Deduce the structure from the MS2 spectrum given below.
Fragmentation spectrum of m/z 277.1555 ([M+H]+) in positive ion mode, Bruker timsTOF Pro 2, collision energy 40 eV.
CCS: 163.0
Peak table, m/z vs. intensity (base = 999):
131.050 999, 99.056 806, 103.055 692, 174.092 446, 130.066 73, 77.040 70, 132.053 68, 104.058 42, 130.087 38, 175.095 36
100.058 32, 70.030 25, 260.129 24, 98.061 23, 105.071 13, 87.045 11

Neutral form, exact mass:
276.1474
What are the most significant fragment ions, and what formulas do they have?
131.050 C9H7O+; 103.055 C8H7+; 99.056 C4H7N2O+
Lost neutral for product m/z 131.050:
C6H14N2O2
Provide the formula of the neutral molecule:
C15H20N2O3
Identity:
methyl 3-(5-oxo-7-phenyl-1,4-diazepan-1-yl)propanoate
What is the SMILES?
COC(=O)CCN1CCNC(=O)CC1c1ccccc1
